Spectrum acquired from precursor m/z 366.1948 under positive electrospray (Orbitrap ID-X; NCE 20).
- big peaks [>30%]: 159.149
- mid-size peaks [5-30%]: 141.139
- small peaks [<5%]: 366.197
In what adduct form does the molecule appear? [M+H]+
Which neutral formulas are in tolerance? C19H28ClN3O2 (+1.4 ppm), C11H26F3N5O5 (-3.0 ppm), C17H33ClNO3P (-3.1 ppm); 21 CHNOPSFCl formulas within 5 ppm
Predicted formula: C19H28ClN3O2
Annotate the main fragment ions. 159.149 C8H19N2O+, 141.139 C8H17N2+
RDB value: 7
Molecular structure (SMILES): CC(C)(O)CN1CCN(C(=O)NC2CC(c3ccc(Cl)cc3)C2)CC1
